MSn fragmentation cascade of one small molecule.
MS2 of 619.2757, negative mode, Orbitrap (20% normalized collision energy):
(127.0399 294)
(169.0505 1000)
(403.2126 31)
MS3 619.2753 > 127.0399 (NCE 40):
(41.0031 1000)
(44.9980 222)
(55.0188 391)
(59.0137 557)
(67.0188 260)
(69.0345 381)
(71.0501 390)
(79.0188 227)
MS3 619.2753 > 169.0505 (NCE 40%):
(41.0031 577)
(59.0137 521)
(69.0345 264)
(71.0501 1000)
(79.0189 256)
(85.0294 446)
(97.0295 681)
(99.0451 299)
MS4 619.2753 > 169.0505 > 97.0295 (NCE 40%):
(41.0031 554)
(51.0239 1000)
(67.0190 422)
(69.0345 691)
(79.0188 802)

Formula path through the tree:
C32H43O12- -(C26H36O9)-> C6H7O3-
C32H43O12- -(C24H34O8)-> C8H9O4- -(C3H4O2)-> C5H5O2-
Adduct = [M+HCOO]-
Formula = C31H42O10
Class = Steroid lactones
Name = Asclepin
Smiles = CC(=O)OC1CC(C)OC2OC3CC4CCC5C(CCC6(C)C(C7=CC(=O)OC7)CCC56O)C4(C=O)CC3OC12O
Main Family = Apocynaceae
